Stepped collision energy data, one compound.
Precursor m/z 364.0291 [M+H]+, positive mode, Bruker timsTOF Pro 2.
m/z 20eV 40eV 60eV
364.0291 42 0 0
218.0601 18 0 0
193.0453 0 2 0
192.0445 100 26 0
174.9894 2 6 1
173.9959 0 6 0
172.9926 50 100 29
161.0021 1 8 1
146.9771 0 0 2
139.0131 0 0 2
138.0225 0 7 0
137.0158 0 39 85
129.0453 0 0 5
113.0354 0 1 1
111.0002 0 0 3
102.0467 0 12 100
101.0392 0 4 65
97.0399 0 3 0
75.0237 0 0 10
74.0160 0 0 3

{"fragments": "218.0601 C7H12N3O3S+, 172.9926 C8H7Cl2+, 137.0158 C8H6Cl+, 102.0467 C8H6+, 101.0392 C8H5+, 75.0237 C6H3+", "formula": "C13H15Cl2N3O3S", "smiles": "CN(C(C)c1ccc(Cl)cc1Cl)S(=O)(=O)c1c(N)noc1C", "name": "3-amino-N-[1-(2,4-dichlorophenyl)ethyl]-N,5-dimethyl-1,2-oxazole-4-sulfonamide"}
